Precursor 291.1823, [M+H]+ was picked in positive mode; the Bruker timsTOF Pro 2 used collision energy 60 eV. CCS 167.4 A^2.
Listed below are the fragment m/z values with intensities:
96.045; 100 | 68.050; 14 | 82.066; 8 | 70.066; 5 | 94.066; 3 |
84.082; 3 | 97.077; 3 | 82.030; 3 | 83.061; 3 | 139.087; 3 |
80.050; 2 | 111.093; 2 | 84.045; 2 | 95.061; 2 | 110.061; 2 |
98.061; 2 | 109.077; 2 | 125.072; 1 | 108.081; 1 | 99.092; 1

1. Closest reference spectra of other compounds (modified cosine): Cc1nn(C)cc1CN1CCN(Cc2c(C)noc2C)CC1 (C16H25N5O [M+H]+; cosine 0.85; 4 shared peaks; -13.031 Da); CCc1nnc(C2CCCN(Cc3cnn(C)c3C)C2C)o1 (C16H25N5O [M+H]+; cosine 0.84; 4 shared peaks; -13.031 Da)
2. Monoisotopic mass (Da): 290.1743
3. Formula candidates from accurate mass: C15H22N4O2 (+2.6 ppm), C15H30OS2 (+4.2 ppm), C14H26O6 (+7.2 ppm), C12H26N4O2S (-9.0 ppm); 12 CHNOPSFCl formulas within 10 ppm
4. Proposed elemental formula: C15H22N4O2
5. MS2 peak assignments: 96.045 C5H6NO+, 82.066 C5H8N+, 68.050 C4H6N+
6. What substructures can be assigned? tertiary amine
7. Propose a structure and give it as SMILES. Cc1cc(CN2CCCN(Cc3cc(C)no3)CC2)on1
